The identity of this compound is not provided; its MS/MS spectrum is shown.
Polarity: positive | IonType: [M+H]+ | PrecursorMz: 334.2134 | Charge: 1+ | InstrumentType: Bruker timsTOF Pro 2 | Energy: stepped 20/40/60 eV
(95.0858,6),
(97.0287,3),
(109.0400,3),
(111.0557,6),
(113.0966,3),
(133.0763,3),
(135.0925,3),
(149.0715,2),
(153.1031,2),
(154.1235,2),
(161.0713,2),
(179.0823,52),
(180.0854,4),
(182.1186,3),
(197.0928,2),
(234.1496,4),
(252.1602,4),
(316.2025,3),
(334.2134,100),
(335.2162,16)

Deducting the [M+H]+ adduct from the precursor gives 334.2134 - 1.0073 = 333.2061 Da.
Within 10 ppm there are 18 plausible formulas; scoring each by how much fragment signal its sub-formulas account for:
C11H27N9OS +0.6 ppm, 78%
C18H27N3O3 +2.6 ppm, 83%
C13H28ClN7O +5.2 ppm, 67%
C12H28N7O2P +5.7 ppm, 33%
Formula C18H27N3O3 matches the most product ion signal (+2.6 ppm, 7 rings plus double bonds).
What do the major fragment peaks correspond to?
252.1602 C14H22NO3+, loss of C4H6N2
234.1496 C14H20NO2+, loss of C4H8N2O
179.0823 C9H11N2O2+, loss of C9H17NO
111.0557 C5H7N2O+, loss of C13H21NO2
95.0858 C7H11+, loss of C11H17N3O3
For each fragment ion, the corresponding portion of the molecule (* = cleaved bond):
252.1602 *C1OCCC1C(=O)N1CCOC2(CCCCC2)C1
179.0823 *C(=O)C1CCOC1c1nccn1C
111.0557 *OC(*)c1nccn1C
95.0858 *CC1(*)CCCCC1
ID: C1(c2nccn2C)OCCC1C(=O)N1CCOC2(CCCCC2)C1  FORMULA: C18H27N3O3
